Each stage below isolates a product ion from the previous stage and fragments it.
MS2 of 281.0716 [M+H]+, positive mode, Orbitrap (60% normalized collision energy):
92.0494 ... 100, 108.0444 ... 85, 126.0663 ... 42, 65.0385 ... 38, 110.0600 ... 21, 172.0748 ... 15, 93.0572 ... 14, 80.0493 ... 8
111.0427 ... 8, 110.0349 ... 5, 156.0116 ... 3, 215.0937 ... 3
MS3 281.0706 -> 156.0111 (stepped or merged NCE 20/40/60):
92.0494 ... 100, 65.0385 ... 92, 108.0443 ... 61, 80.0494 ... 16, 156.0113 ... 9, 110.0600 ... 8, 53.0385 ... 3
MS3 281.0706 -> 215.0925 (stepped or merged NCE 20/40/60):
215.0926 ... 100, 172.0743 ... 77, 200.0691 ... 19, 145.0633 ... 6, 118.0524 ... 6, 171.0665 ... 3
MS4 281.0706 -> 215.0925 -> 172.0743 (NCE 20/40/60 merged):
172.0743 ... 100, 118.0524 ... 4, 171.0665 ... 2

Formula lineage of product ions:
C11H13N4O3S+ -(C5H7N3O)-> C6H6NO2S+
formula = C11H12N4O3S
smiles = COc1cnc(NS(=O)(=O)c2ccc(N)cc2)nc1
name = sulfameter
